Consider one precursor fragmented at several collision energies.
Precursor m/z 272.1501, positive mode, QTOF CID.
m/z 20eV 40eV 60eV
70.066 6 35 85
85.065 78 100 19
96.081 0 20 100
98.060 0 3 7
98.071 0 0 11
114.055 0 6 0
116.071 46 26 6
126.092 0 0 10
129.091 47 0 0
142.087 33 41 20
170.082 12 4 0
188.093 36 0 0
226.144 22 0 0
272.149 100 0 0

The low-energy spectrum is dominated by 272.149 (C13H22NO5+), the high-energy spectrum by 96.081 (C6H10N+).
{"adduct": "[M+H]+", "formula": "C13H21NO5", "smiles": "CC(OCC1CCCO1)C(=O)N1CCCC1C(=O)O", "name": "(2R)-1-{2-[(oxolan-2-yl)methoxy]propanoyl}pyrrolidine-2-carboxylic acid"}
